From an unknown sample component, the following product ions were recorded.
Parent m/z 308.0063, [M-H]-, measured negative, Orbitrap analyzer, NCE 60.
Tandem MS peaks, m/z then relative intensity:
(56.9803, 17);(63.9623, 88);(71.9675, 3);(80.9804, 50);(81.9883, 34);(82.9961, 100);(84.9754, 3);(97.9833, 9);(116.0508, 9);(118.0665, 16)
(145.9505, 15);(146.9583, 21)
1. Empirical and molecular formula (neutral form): C13H11NO4S2
2. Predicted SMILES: O=C(O)c1cc(S(=O)(=O)N2CCc3ccccc32)cs1
